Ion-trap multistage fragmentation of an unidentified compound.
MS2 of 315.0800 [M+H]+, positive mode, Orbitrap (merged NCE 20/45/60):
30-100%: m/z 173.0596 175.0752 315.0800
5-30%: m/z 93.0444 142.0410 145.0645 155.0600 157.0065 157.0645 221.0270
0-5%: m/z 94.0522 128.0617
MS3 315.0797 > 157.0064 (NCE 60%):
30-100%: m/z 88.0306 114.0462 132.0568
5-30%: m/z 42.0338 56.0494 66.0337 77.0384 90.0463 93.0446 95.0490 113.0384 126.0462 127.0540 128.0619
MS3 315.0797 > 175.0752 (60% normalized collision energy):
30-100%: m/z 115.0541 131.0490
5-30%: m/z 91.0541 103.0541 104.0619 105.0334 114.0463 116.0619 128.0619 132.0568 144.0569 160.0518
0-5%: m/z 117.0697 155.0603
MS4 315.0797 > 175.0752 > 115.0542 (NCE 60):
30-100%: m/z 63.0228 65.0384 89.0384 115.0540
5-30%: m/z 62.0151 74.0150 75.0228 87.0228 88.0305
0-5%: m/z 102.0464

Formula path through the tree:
C16H15N2O3S+ -(C11H10O)-> C5H5N2O2S+
1. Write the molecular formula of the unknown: C16H14N2O3S
2. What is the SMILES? COc1ccc(S(=O)(=O)Nc2ccncc2)c2ccccc12
